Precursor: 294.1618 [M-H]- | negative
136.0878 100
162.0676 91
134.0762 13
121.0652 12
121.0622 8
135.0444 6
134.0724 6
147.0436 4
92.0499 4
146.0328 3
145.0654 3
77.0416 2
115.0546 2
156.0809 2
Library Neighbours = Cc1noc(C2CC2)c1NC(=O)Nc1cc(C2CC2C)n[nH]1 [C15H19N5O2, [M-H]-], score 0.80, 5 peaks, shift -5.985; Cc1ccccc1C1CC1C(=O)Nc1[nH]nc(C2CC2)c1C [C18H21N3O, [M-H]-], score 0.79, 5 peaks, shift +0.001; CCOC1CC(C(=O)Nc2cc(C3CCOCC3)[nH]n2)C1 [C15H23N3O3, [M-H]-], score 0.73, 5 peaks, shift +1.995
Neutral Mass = 295.1685
Candidate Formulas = C18H21N3O (+2.1 ppm), C17H26ClNO (-4.1 ppm), C10H25N5O3S (+4.3 ppm), C12H26ClN3O3 (+9.5 ppm); 15 CHNOPSFCl formulas within 10 ppm
Formula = C18H21N3O
Groups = amide, benzene ring, pyrazole
Smiles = Cc1c(C2CC2)n[nH]c1NC(=O)C1(Cc2ccccc2)CC1
Instrument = Bruker timsTOF Pro 2
Collision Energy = 60 eV
Ccs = 178.6
